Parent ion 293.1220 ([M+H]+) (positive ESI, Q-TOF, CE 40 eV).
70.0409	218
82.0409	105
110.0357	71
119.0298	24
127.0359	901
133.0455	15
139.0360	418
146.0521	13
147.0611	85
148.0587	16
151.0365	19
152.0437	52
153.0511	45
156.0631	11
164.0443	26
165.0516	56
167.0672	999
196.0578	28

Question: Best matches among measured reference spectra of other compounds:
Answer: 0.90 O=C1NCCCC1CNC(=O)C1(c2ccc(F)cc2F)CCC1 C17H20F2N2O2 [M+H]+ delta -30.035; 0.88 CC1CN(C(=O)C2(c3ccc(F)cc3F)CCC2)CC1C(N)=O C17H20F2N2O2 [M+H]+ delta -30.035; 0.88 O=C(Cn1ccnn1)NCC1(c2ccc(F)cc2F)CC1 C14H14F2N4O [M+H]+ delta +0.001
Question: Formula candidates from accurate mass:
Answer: C9H12N10O2 (+0.9 ppm), C16H18ClFN2 (+1.6 ppm), C14H14F2N4O (+4.0 ppm); 30 CHNOPSFCl formulas within 10 ppm
Question: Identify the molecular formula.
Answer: C14H14F2N4O
Question: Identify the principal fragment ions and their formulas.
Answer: 167.0672 C10H9F2+, 165.0516 C10H7F2+, 153.0511 C9H7F2+, 152.0437 C9H6F2+, 139.0360 C8H5F2+, 127.0359 C7H5F2+, 110.0357 C4H4N3O+, 70.0409 C2H4N3+
Question: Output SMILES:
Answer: O=C(Cn1ccnn1)NC1(c2ccc(F)cc2F)CCC1
Question: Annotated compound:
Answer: N-[1-(2,4-difluorophenyl)cyclobutyl]-2-(1H-1,2,3-triazol-1-yl)acetamide
